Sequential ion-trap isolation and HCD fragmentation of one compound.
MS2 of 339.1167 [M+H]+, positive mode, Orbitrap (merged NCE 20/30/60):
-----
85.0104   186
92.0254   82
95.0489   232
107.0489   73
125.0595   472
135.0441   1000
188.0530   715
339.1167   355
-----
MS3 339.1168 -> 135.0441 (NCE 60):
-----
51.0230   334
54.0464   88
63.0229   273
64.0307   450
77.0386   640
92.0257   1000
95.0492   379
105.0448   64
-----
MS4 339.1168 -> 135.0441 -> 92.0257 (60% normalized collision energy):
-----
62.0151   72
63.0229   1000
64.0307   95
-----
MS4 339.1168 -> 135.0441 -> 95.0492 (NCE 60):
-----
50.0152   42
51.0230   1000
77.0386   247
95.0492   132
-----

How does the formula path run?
C19H19N2O2S+ -(C11H12N2S)-> C8H7O2+ -(C2H3O)-> C6H4O+
C19H19N2O2S+ -(C11H12N2S)-> C8H7O2+ -(C2O)-> C6H7O+
Formula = C19H18N2O2S
Class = Benzenoids > Benzene and substituted derivatives
Smiles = c1(C(=O)NCCc2csc(-c3ccccc3)n2)cccc(OC)c1
Name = 3-methoxy-N-[2-(2-phenyl-1,3-thiazol-4-yl)ethyl]benzamide
